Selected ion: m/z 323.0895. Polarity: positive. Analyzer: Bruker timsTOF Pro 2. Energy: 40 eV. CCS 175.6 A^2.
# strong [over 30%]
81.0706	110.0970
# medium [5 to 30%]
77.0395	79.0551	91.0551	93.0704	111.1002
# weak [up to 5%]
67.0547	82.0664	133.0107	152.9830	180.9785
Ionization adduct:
[M+H]+
What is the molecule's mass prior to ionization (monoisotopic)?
322.0810
List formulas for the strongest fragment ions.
110.0970 C7H12N+; 93.0704 C7H9+; 91.0551 C7H7+; 81.0706 C6H9+; 77.0395 C6H5+
Fragment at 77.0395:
C6H5+
Assigned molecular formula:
C15H18N2O2S2
Which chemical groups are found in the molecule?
secondary amine; sulfonamide; benzene ring; pyrrolidine; thiophene
Translate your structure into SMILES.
O=S(=O)(NC12CCCC1CNC2)c1cc2ccccc2s1
What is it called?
rac-N-[(3aR,6aS)-octahydrocyclopenta[c]pyrrol-3a-yl]-1-benzothiophene-2-sulfonamide
